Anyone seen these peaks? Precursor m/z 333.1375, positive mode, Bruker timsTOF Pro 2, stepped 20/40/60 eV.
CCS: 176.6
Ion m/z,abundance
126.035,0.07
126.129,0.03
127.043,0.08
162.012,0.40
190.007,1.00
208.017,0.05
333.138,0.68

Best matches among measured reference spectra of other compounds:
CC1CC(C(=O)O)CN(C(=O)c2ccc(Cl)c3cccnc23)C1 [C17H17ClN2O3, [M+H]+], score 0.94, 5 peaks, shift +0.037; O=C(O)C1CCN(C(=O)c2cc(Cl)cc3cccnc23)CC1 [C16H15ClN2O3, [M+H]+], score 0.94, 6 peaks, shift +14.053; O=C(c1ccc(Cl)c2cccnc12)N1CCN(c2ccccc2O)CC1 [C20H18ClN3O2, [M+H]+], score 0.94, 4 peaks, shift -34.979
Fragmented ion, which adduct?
[M+H]+
Which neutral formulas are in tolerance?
C18H21ClN2O2 (+3.2 ppm), C11H23F3N4S2 (-4.2 ppm), C10H25ClN4O4S (+5.2 ppm); 65 CHNOPSFCl formulas within 10 ppm
Formula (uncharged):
C18H21ClN2O2
Structure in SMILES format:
CC(C)C1(CO)CCN(C(=O)c2ccc(Cl)c3cccnc23)C1
